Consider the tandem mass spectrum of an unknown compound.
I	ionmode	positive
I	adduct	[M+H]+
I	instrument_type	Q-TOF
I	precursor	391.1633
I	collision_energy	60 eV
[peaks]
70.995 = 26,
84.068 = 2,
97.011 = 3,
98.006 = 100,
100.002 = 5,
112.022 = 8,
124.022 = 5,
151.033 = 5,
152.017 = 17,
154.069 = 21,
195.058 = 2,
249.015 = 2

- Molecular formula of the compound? C19H26N4OS2
- Annotated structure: CC(C)(C)c1nc(CN2CCN(C(=O)c3csc(C4CC4)n3)CC2)cs1
